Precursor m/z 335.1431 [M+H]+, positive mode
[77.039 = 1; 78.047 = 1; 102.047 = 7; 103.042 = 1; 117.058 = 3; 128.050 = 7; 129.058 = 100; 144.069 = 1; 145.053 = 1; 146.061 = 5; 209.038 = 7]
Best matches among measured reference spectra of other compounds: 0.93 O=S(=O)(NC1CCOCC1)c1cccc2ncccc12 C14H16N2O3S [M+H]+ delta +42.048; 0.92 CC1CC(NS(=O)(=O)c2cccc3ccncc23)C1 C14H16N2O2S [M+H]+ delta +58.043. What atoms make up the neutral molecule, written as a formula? C17H22N2O3S. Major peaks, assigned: 129.058 C9H7N+; 128.050 C9H6N+. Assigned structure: C1CC(CN(C(C)CO)S(=O)(=O)c2cccc3ncccc23)C1. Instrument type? Bruker timsTOF Pro 2. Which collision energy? 60 eV. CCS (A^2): 177.4.
